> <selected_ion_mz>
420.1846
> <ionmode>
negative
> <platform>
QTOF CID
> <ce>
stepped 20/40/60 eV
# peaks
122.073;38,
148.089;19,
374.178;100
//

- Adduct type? [M+HCOO]-
- what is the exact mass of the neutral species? 375.1871
- Calculated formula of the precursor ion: C20H24F2N5O3-
- Which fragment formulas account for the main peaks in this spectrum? 374.178 C19H22F2N5O-, 122.073 C6H8N3-
- Fragment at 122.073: C6H8N3-
- Which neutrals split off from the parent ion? CH2O2 (formic acid from the adduct) to 374.178
- Proposed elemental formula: C19H23F2N5O
- From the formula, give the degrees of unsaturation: 10
- Functional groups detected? amide, tertiary amine, aniline nitrogen, benzene ring, piperazine, pyrazole, aryl fluoride
- SMILES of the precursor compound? O=C(CN1CCN(c2cc(C3CC3)n[nH]2)CC1)NCc1cc(F)cc(F)c1
